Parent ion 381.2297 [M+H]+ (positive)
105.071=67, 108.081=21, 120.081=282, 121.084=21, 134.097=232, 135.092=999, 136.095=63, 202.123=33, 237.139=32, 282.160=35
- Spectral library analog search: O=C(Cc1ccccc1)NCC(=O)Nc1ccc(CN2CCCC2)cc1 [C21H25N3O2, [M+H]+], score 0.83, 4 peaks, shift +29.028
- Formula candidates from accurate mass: C19H37FO2S2 (+1.4 ppm), C22H28N4O2 (+3.1 ppm), C17H29ClN8 (+5.4 ppm); 41 CHNOPSFCl formulas within 10 ppm
- Elemental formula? C22H28N4O2
- PRECURSOR_FORMULA: C22H29N4O2+
- What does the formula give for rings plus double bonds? 11
- What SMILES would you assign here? CC1CCc2n[nH]cc2C1C(=O)NCc1ccccc1CN(C)C(=O)C1CC1
- MS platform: Bruker timsTOF Pro 2
- Energy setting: 40 eV
- Collision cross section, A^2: 194.8
